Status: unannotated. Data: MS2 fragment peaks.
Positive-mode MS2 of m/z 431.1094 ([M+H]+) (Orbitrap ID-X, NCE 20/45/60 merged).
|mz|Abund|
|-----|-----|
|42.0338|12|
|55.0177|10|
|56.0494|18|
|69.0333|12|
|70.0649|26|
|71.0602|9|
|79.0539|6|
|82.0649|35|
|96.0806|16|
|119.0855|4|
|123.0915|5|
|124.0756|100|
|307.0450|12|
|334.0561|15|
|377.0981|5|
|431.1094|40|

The [M+H]+ assignment implies a neutral mass of 431.1094 - 1.0073 = 430.1021 Da.
Formula: C21H17ClF2N4O2, +3.1 ppm, RDBE 14 (one of 146 candidates at 5 ppm).
Annotated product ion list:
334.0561 C16H11ClF2N3O+, loss of C5H7NO
124.0756 C7H10NO+, loss of C14H8ClF2N3O
96.0806 C6H10N+, loss of C15H8ClF2N3O2
82.0649 C5H8N+, loss of C16H10ClF2N3O2
70.0649 C4H8N+, loss of C17H10ClF2N3O2
69.0333 C4H5O+, loss of C17H13ClF2N4O
56.0494 C3H6N+, loss of C18H12ClF2N3O2
Fragment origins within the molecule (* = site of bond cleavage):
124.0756 *CCN(CC*)C(=O)C=C
Confirmed: C=CC(=O)N1CCN(c2ncnc3c(F)c(-c4c(O)cccc4F)c(Cl)cc23)CC1 (C21H17ClF2N4O2).
